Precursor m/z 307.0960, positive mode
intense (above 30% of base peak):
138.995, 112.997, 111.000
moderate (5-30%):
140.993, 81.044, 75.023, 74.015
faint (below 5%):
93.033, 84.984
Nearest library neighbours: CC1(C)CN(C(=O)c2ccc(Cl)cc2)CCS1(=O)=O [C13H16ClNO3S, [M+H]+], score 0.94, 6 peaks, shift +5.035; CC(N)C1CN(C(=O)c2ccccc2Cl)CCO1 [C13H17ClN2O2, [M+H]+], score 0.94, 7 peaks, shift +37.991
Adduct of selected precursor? [M+H]+
Monoisotopic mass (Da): 306.0884
Molecular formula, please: C14H15ClN4O2
Note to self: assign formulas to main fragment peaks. 138.995 C7H4ClO+; 111.000 C6H4Cl+; 81.044 C4H5N2+; 75.023 C6H3+; 74.015 C6H2+
Structure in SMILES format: O=C(Cn1cccn1)NCCNC(=O)c1ccccc1Cl
Instrument: Bruker timsTOF Pro 2
Energy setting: 60 eV
CCS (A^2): 163.4
